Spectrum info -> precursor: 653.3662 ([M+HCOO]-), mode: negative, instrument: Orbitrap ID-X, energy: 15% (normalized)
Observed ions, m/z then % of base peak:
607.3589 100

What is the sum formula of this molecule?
C33H48N6O5
Suggested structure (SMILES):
c1cc(C(=O)NC(CC2CCCCC2)C(=O)NC(C(=O)NCc2cccc(C(=O)N3CCC(CN)CC3)c2)C(C)CC)on1
